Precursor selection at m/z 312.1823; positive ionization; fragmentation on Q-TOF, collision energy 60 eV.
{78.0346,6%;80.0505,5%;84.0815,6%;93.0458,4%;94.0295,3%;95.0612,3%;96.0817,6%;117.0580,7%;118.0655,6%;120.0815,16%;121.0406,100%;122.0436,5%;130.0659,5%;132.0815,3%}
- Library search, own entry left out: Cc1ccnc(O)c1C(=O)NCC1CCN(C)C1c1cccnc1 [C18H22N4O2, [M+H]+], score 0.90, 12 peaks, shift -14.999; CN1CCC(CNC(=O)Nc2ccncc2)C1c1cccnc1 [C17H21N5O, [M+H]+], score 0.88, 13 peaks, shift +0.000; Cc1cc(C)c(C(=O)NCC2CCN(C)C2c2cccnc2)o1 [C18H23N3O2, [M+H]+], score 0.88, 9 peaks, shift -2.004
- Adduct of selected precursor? [M+H]+
- Determine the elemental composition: C17H21N5O
- Report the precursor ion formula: C17H22N5O+
- Which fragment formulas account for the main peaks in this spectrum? 130.0659 C9H8N+, 121.0406 C6H5N2O+, 120.0815 C8H10N+, 118.0655 C8H8N+, 117.0580 C8H7N+, 96.0817 C6H10N+, 84.0815 C5H10N+, 78.0346 C5H4N+
- SMILES: CN1CCC(CNC(=O)Nc2cccnc2)C1c1cccnc1
